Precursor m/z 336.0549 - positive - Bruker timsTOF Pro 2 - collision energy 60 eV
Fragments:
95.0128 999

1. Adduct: [M+H]+
2. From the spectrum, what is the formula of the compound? C15H11ClFN3O3
3. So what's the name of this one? N-{1-[3-(3-chloro-2-fluorophenyl)-1,2,4-oxadiazol-5-yl]ethyl}furan-3-carboxamide
4. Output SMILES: CC(NC(=O)c1ccoc1)c1nc(-c2cccc(Cl)c2F)no1
